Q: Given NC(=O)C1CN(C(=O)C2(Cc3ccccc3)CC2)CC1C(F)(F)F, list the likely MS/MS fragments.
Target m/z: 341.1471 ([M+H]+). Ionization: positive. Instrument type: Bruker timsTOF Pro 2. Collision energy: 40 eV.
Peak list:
large [> 30 %]: 131.0862,91.0550. medium [5–30 %]: 129.0706,159.0813,117.0704,116.0629,103.0549. small [≤ 5 %]: 115.0550.
Collision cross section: 168.9
